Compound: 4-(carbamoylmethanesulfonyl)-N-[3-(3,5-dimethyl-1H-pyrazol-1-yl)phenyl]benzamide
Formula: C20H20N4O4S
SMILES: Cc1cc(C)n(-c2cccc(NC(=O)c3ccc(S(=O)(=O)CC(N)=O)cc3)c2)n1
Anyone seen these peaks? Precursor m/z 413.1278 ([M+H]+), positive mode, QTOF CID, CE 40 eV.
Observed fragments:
mz,intensity
105.035,9
262.134,3
290.130,13
291.137,100
370.123,2
396.102,25
413.130,18
